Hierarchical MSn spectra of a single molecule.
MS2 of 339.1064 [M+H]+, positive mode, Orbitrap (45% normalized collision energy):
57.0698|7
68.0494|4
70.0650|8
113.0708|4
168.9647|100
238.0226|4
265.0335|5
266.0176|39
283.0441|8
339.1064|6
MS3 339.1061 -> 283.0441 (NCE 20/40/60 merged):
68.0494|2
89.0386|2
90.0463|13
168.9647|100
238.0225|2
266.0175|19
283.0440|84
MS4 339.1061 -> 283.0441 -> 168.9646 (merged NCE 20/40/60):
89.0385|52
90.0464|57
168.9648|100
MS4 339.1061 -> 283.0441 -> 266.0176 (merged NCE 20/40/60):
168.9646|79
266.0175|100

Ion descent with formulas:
C16H24BrN2O+ -(C4H8)-> C12H16BrN2O+ -(C5H10N2O)-> C7H6Br+
C16H24BrN2O+ -(C4H8)-> C12H16BrN2O+ -(H3N)-> C12H13BrNO+
Formula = C16H23BrN2O
Smiles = CC(C)(C)NC(=O)C1CCN(Cc2ccccc2Br)C1
